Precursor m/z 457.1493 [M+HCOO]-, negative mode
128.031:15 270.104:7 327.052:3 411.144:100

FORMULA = C22H19F3N4O
FRAGMENTS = 411.144 C22H18F3N4O-
GROUPS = amide; benzene ring; piperidine; pyrimidine; aryl fluoride
SMILES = O=C(Nc1cc(F)cc(F)c1)C1CCCN(c2ccnc(-c3ccc(F)cc3)n2)C1
INSTRUMENT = Orbitrap ID-X
COLLISION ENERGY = 30% (normalized)
